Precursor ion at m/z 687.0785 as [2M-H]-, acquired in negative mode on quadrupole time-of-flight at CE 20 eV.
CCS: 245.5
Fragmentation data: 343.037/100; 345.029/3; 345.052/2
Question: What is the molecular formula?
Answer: C14H11F3N2O3S
Question: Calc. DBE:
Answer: 9
